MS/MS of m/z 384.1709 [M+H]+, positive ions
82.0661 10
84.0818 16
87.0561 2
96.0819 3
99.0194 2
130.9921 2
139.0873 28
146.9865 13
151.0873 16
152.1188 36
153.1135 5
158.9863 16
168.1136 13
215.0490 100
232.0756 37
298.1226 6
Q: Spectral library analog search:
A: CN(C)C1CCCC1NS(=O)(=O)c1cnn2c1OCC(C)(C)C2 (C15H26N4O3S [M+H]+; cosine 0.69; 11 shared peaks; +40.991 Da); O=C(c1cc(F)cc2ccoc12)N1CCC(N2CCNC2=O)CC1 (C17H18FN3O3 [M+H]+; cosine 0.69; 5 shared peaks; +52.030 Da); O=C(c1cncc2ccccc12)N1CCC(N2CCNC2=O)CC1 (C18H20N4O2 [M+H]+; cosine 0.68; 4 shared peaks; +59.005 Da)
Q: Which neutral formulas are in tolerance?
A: C16H25N5O4S (+2.3 ppm), C18H29ClF3NS (-6.6 ppm), C13H21N9O5 (-7.7 ppm), C15H24F3N3O5 (-8.3 ppm), C12H27FN7O2PS (-8.4 ppm); 83 CHNOPSFCl formulas within 10 ppm
Q: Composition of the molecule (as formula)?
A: C16H25N5O4S
Q: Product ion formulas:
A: 152.1188 C8H14N3+; 139.0873 C7H11N2O+; 84.0818 C5H10N+
Q: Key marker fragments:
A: 84.0818 = tetrahydropyridinium (piperidine type)
Q: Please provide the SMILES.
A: CC1(C)COc2c(S(=O)(=O)N3CCCC(N4CCNC4=O)C3)cnn2C1
Q: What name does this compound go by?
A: 1-[1-({6,6-dimethyl-5H,6H,7H-pyrazolo[3,2-b][1,3]oxazin-3-yl}sulfonyl)piperidin-3-yl]imidazolidin-2-one
Q: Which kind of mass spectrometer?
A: Bruker timsTOF Pro 2
Q: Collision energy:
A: 40 eV
Q: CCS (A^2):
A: 186.2
